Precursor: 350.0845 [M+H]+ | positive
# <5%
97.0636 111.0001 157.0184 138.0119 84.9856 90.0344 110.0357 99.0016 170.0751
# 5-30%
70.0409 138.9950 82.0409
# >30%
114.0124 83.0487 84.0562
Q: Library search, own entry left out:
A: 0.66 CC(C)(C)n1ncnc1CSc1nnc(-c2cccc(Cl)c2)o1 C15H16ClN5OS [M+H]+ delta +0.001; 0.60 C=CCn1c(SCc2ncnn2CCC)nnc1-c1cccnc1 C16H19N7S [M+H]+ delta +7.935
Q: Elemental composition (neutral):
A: C15H16ClN5OS
Q: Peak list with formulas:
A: 114.0124 C3H4N3S+; 111.0001 C6H4Cl+; 84.0562 C3H6N3+; 82.0409 C3H4N3+; 70.0409 C2H4N3+
Q: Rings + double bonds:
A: 10
Q: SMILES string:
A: CC(C)Cn1ncnc1CSc1nnc(-c2ccccc2Cl)o1
Q: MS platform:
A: Bruker timsTOF Pro 2
Q: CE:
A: 60 eV
Q: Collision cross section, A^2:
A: 183.8
